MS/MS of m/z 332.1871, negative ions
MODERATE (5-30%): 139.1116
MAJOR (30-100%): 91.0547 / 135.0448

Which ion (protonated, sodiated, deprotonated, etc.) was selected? [M-H]-. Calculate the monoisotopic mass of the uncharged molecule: 333.1940. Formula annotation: C19H27NO4. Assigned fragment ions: 139.1116 C9H15O-; 135.0448 C8H7O2-; 91.0547 C7H7-. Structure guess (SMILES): c1ccc(C(=O)O)cc1CC(=O)NCC1CCCOC1C(C)(C)C. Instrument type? Bruker timsTOF Pro 2. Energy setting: 40 eV. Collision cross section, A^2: 191.2.
